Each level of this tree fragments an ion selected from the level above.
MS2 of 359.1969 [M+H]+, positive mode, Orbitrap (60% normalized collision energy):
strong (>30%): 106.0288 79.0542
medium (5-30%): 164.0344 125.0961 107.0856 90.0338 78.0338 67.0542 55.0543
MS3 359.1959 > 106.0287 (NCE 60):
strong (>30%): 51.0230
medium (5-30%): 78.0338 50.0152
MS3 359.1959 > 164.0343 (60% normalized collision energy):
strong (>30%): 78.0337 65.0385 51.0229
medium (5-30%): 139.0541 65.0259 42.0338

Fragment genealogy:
C20H27N2O4+ -(C14H23NO3)-> C6H4NO+
C20H27N2O4+ -(C12H21NO)-> C8H6NO3+
FORMULA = C20H26N2O4
SMILES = COC(=O)c1ccnc(C(=O)N2CC(C)(C)OC3(CC4CCC3C4)C2)c1
